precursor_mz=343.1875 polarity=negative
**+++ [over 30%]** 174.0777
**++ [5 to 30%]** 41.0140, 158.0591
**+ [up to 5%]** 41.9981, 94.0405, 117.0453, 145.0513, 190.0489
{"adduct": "[M-H]-", "formula": "C17H24N6O2", "groups": "methoxy, urea, pyridine", "smiles": "c1ccnc(-c2n[nH]c(CNC(=O)NC3(CCOC)CCCC3)n2)c1", "instrument": "Orbitrap ID-X", "collision_energy": "60% (normalized)"}
